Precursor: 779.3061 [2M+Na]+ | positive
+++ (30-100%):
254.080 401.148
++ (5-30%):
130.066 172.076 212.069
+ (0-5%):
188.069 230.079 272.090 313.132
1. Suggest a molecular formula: C22H22N2O4
2. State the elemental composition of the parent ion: C44H44N4NaO8+
3. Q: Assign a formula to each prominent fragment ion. 401.148 C22H22N2NaO4+; 254.080 C13H13NNaO3+; 130.066 C9H8N+
4. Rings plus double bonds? 13
5. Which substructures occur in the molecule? carboxylic acid, amide, benzene ring
6. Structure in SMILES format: CC(=O)N1C=Cc2ccccc2C1CC(=O)NC(Cc1ccccc1)C(=O)O
7. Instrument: Bruker timsTOF Pro 2
8. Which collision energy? 60 eV
9. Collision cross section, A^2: 276.2
